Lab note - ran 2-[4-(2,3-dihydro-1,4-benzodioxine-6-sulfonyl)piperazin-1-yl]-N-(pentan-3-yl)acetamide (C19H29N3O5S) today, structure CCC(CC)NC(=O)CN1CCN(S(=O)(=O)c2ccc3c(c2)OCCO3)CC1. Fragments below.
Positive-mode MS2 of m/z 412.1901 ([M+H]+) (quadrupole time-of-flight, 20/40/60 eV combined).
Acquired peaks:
412.192 999
297.091 978
97.077 153
135.045 148
149.060 93
99.092 55
199.006 51
107.013 42
151.039 30
